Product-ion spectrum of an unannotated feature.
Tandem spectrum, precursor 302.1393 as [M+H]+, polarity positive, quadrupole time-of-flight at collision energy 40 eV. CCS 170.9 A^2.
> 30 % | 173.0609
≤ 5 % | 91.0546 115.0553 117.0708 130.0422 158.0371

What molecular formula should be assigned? C17H19NO4. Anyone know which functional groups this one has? carboxylic acid; amide; benzene ring; piperidine; furan. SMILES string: C(=O)(c1coc2ccc(CC)cc12)N1CCCC(C(=O)O)C1. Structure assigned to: 1-(5-ethyl-1-benzofuran-3-carbonyl)piperidine-3-carboxylic acid.
